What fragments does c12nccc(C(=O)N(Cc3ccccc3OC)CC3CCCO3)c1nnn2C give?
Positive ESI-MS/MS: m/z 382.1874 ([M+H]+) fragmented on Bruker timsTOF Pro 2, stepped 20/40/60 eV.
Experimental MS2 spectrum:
high (over 30%): 91.055 [C7H7+], 121.065 [C8H9O+]
mid (5 to 30%): 93.070 [C7H9+]
